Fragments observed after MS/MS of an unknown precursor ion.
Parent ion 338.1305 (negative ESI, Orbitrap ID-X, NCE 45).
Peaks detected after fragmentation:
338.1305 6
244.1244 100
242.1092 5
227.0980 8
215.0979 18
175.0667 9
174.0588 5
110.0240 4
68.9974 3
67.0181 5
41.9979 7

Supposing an [M-H]- ion, M works out to 338.1305 + 1.0073 = 339.1378 Da.
Accurate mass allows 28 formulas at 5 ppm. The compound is C19H18FN3O2 (-1.6 ppm, 12 rings plus double bonds).
Top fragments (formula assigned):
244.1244 C14H15FN3-, loss of C5H2O2
242.1092 C14H13FN3-, loss of C5H4O2
227.0980 C14H12FN2-, loss of C5H5NO2
215.0979 C13H12FN2-, loss of C6H5NO2
175.0667 C10H8FN2-, loss of C9H9NO2
174.0588 C10H7FN2-, loss of C9H10NO2
41.9979 CNO-, loss of C18H17FN2O; cyanate
So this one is 3-[3-(4-FLUOROPHENYL)-1H-PYRAZOL-5-YL]-1-(FURAN-3-CARBONYL)PIPERIDINE, C19H18FN3O2, with SMILES O=C(c1ccoc1)N1CCCC(c2cc(-c3ccc(F)cc3)n[nH]2)C1.
